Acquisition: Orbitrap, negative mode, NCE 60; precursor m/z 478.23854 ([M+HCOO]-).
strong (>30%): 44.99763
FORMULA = C23H35N3O3S
SMILES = O=C(NCCCN1CCOCC1)C1CCc2sc(C(=O)N3CCCCCC3)cc2C1
NAME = 2-(AZEPANE-1-CARBONYL)-N-[3-(MORPHOLIN-4-YL)PROPYL]-4,5,6,7-TETRAHYDRO-1-BENZOTHIOPHENE-5-CARBOXAMIDE
